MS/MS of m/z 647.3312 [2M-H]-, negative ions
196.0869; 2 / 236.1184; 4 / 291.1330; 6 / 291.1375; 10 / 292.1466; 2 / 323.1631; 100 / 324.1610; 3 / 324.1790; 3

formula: C17H20N6O
smiles: COC1CN(c2nc3c(cc2C#N)CCCC3)CC1c1c[nH]nn1
instrument: Bruker timsTOF Pro 2
collision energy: stepped 20/40/60 eV
ccs: 248.8
